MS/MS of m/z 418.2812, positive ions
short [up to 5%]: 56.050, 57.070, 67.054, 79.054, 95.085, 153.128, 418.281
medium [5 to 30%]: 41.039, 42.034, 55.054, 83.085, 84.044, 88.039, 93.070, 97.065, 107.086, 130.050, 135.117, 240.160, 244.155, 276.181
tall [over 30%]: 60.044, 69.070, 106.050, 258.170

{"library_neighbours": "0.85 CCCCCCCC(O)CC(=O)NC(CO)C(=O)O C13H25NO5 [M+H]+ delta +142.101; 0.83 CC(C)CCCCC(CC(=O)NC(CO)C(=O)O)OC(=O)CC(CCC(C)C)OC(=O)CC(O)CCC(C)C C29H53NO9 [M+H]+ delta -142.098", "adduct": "[M+H]+", "formula": "C21H39NO7", "class": "Carboxylic acids and derivatives / Amino acids, peptides, and analogues", "smiles": "CC(C)CCCCC(CC(=O)NC(CO)C(=O)O)OC(=O)CC(O)CCC(C)C", "instrument": "Orbitrap ID-X, MSn scans merged into one pseudo-MS2", "collision_energy": "stepped or merged NCE 15/20/40/60"}
